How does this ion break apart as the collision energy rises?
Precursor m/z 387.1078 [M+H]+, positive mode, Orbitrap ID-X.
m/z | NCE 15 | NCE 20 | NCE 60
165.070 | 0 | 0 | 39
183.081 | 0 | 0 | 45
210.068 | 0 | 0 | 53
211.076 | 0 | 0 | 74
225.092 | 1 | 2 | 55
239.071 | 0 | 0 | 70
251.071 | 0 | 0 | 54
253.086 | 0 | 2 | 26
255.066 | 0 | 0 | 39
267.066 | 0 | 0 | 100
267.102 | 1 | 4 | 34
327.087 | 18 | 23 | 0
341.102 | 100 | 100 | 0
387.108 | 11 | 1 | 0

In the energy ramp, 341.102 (C19H17O6+) starts as the base peak and 267.066 (C16H11O4+) ends as it.
fragments: 341.102 C19H17O6+, 327.087 C18H15O6+, 267.102 C17H15O3+, 267.066 C16H11O4+, 255.066 C15H11O4+, 253.086 C16H13O3+, 251.071 C16H11O3+, 239.071 C15H11O3+
formula: C20H18O8
class: Benzene and substituted derivatives / Biphenyls and derivatives
smiles: c1(-c2ccc(O)cc2)c(O)cc(C2=CC(=O)CC(OC)C(=O)O2)c(OC)c1O
name: 7-[3,5-dihydroxy-4-(4-hydroxyphenyl)-2-methoxyphenyl]-3-methoxy-3,4-dihydrooxepine-2,5-dione
